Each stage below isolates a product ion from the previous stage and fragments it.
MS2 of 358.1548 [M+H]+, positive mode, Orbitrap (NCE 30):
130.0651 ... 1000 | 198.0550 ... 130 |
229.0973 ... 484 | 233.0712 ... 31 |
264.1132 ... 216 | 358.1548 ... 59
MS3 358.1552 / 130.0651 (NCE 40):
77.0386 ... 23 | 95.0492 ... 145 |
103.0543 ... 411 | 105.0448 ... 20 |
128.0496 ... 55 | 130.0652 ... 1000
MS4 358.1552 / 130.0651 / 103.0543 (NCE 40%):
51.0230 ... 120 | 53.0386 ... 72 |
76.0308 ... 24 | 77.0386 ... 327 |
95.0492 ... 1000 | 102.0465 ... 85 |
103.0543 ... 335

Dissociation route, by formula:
C22H20N3O2+, minus C13H12N2O2 gives C9H8N+, minus CHN gives C8H7+
FORMULA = C22H19N3O2
SMILES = CN(Cc1cc2ccccc2[nH]1)C(=O)c1cnccc1Oc1ccccc1
